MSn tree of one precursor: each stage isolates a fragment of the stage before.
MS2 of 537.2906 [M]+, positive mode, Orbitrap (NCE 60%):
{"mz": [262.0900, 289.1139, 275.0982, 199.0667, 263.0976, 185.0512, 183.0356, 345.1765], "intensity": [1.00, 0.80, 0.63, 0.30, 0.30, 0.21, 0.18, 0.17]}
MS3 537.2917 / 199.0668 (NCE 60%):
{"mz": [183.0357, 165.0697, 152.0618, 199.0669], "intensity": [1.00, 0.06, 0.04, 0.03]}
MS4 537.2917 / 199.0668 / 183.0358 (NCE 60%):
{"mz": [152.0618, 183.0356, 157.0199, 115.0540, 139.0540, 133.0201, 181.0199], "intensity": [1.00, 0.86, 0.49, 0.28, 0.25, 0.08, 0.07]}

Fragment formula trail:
C36H42O2P+, minus C23H30O2 gives C13H12P+, minus CH4 gives C12H8P+
{"formula": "C36H42O2P+", "smiles": "CC1=C(C)C(=O)C(CCCCCCCCCC[P+](c2ccccc2)(c2ccccc2)c2ccccc2)=CC1=O", "name": "SKQ-1 ion"}
